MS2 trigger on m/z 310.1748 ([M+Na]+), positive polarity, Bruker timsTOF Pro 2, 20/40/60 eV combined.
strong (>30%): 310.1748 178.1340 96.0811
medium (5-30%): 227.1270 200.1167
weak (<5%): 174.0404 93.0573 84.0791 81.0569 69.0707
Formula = C14H21N7
Name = 1-cyclopropyl-5-({2-[(4-methyl-1H-pyrazol-1-yl)methyl]pyrrolidin-1-yl}methyl)-1H-1,2,3,4-tetrazole
Smiles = Cc1cnn(CC2CCCN2Cc2nnnn2C2CC2)c1
